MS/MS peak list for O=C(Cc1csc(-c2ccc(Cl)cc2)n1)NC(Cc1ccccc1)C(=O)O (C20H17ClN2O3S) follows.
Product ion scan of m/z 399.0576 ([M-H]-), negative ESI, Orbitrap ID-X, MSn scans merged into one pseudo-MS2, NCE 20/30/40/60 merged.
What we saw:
**over 30%** 147.0445 164.0705
**5 to 30%** 72.0087 103.0550 399.0552
**up to 5%** 91.0549 70.9956
